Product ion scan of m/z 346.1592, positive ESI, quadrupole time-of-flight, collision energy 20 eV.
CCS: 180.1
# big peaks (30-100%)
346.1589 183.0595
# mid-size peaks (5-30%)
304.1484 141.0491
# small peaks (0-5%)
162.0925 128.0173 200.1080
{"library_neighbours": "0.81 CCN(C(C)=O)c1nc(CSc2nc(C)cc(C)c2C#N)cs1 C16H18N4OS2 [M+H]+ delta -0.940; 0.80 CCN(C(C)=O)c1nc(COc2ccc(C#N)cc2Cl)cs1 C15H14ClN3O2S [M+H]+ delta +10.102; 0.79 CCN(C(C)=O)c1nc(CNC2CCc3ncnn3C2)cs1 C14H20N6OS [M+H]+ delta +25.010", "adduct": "[M+H]+", "neutral_mass": "345.1511", "candidate_formulas": "C26H19N (+0.5 ppm), C12H22F3N3O5 (+2.2 ppm), C18H23N3O2S (+2.4 ppm), C11H26ClFN5O2P (+6.5 ppm), C15H24F5NS (-8.8 ppm); 58 CHNOPSFCl formulas within 10 ppm", "formula": "C18H23N3O2S", "rdbe": "9", "name": "N-ethyl-N-{4-[(7-methyl-2,3,4,5-tetrahydro-1,4-benzoxazepin-4-yl)methyl]-1,3-thiazol-2-yl}acetamide", "smiles": "CCN(C(C)=O)c1nc(CN2CCOc3ccc(C)cc3C2)cs1"}
